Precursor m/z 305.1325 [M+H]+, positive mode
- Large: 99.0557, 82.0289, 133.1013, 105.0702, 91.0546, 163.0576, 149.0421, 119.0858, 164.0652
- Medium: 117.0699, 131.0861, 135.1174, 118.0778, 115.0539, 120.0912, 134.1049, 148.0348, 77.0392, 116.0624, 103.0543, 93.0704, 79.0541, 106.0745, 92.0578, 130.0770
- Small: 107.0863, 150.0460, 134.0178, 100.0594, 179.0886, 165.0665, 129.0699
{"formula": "C16H20N2O2S", "fragments": "133.1013 C10H13+, 99.0557 C4H7N2O+, 82.0289 C4H4NO+", "groups": "amide, thioether, benzene ring", "smiles": "Cc1cc(NC(=O)CSc2c(C)c(C)cc(C)c2C)on1", "name": "N-(3-methyl-1,2-oxazol-5-yl)-2-[(2,3,5,6-tetramethylphenyl)sulfanyl]acetamide", "instrument": "Bruker timsTOF Pro 2", "collision_energy": "60 eV", "ccs": "172.2"}
